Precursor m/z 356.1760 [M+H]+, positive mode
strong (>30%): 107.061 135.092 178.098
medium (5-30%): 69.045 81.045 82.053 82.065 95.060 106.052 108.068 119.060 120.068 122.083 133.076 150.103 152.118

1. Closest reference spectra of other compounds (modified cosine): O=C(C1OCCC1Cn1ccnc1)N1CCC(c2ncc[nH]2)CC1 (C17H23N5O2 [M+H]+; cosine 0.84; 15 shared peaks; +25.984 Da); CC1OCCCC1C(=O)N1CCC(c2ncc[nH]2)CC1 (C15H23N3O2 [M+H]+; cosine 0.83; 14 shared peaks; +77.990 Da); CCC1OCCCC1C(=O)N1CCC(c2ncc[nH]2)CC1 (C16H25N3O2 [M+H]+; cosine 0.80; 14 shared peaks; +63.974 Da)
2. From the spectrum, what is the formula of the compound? C15H25N5O3S
3. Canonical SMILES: CS(=O)(=O)N1CCC(CNC(=O)N2CCC(c3ncc[nH]3)CC2)C1
4. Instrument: Bruker timsTOF Pro 2
5. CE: 60 eV
6. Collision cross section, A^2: 175.7
